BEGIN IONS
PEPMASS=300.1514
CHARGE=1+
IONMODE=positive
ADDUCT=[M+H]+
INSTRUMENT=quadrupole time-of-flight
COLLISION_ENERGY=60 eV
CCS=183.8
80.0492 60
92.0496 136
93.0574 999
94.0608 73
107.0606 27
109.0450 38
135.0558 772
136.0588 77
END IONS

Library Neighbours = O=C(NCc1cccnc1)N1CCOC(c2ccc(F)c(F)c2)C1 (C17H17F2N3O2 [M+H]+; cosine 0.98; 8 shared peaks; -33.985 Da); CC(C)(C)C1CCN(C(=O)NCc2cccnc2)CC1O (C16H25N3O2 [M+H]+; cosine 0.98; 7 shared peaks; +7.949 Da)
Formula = C17H18FN3O
Diagnostic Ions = 109.0450 = fluorobenzyl
Smiles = c1ccncc1CNC(=O)NC1CC(c2cccc(F)c2)C1
